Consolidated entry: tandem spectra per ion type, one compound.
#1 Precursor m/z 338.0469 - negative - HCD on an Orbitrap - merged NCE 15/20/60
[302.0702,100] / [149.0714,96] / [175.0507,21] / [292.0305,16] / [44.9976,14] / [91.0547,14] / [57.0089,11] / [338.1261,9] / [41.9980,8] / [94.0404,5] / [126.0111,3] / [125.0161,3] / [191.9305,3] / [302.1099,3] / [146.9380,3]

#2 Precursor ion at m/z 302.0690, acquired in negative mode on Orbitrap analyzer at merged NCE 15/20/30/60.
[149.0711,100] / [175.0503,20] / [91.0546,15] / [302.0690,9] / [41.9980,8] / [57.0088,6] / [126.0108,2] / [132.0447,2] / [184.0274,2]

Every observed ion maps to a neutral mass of 303.0775 from 338.0469 as [M+Cl]-, 303.0763 from 302.0690 as [M-H]-.
Question: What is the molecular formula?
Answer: C15H14ClN3O2
Question: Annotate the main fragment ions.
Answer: from the [M-H]- precursor, 91.0546 C7H7-; 57.0088 CHN2O-; 41.9980 CNO-
Question: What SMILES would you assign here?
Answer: O=C(Cc1ccccc1)NNC(=O)Nc1cccc(Cl)c1
